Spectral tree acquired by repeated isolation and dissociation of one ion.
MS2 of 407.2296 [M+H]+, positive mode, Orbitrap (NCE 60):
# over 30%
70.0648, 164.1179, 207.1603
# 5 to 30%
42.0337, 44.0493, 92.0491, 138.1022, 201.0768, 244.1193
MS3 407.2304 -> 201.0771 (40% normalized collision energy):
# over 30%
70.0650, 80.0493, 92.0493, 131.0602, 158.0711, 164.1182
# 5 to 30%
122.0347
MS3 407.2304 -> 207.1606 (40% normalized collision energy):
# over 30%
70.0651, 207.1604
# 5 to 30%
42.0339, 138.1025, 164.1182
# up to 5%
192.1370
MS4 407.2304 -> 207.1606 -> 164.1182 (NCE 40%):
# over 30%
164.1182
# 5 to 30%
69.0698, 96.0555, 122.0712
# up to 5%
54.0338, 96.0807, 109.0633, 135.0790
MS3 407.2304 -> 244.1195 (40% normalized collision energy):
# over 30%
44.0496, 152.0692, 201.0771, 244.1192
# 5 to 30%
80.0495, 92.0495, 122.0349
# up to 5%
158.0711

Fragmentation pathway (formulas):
C21H27N8O+ -(C11H18N4)-> C10H9N4O+
C21H27N8O+ -(C10H8N4O)-> C11H19N4+ -(C2H5N)-> C9H14N3+
C21H27N8O+ -(C9H13N3)-> C12H14N5O+
Question: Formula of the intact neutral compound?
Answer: C21H26N8O
Question: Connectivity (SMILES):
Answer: CC1c2nnc(C3CCCC3)n2CCN1C(=O)Nc1ccn(Cc2ccncc2)n1
